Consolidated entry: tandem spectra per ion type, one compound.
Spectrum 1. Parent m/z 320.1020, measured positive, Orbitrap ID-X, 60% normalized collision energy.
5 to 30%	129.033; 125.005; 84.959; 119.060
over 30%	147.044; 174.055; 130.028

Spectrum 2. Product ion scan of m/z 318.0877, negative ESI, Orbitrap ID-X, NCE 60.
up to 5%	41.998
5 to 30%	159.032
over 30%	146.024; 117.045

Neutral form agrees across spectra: 319.0947 from 320.1020 as [M+H]+; 319.0950 from 318.0877 as [M-H]-.
{"formula": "C18H13N3O3", "fragments": "from the [M+H]+ precursor, 174.055 C10H8NO2+, 130.028 C8H4NO+, 129.033 C9H5O+, 119.060 C7H7N2+", "smiles": "CC(C(=O)Nc1ccccc1C#N)N1C(=O)c2ccccc2C1=O"}
